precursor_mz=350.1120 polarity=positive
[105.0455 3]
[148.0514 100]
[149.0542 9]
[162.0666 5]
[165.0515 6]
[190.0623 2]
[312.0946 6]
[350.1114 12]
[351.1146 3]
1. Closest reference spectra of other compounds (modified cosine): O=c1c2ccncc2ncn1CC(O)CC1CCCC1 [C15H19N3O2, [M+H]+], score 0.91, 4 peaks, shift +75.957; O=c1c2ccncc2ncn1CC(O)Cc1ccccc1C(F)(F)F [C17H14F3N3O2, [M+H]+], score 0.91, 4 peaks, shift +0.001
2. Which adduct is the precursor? [M+H]+
3. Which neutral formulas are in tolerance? C17H14F3N3O2 (+2.6 ppm), C9H19ClF3N7S (-4.6 ppm), C13H20ClF4NO3 (-5.9 ppm), C13H21Cl2N5O2 (-7.2 ppm); 87 CHNOPSFCl formulas within 10 ppm
4. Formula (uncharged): C17H14F3N3O2
5. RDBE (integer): 11
6. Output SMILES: O=c1c2ccncc2ncn1CC(O)Cc1ccc(C(F)(F)F)cc1
7. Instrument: Bruker timsTOF Pro 2
8. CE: 40 eV
9. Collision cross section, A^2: 167.6
